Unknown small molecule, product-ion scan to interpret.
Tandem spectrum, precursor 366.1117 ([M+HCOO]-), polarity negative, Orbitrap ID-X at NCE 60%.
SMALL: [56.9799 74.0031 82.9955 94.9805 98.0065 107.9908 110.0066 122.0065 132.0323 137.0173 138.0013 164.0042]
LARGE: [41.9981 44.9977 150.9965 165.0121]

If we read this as [M+HCOO]-, the neutral should be 366.1117 - 44.9982 = 321.1135 Da.
Mass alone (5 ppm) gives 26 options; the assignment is C15H19N3O3S, error -3.8 ppm, RDBE 8.
What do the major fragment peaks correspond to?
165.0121 C7H5N2OS-, loss of C9H15NO4
150.9965 C6H3N2OS-, loss of C10H17NO4
41.9981 CNO-, loss of C15H20N2O4S; cyanate
Substructures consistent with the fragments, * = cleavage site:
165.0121 *Cn1cnc2sccc2c1=O
150.9965 *n1cnc2sccc2c1=O
Note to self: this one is n1cn(CC(=O)NCC2(O)CCCCC2)c(=O)c2ccsc12, C15H19N3O3S.
